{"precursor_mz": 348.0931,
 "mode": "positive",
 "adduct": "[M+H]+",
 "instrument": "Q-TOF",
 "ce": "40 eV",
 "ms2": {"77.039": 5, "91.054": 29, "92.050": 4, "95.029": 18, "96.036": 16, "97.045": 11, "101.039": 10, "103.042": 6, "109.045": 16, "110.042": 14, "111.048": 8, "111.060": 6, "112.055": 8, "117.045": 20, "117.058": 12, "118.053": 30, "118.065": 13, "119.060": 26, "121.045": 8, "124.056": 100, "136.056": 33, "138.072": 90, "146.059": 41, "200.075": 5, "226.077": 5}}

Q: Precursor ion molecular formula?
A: C15H15FN5O2S+
Q: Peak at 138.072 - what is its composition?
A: C8H9FN+
Q: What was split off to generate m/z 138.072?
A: C7H6N4O2S
Q: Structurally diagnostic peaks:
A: 109.045 = fluorobenzyl; 77.039 = phenyl
Q: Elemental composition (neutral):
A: C15H14FN5O2S
Q: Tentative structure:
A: CCN(c1cccc(F)c1)S(=O)(=O)c1cccc(-n2cnnn2)c1
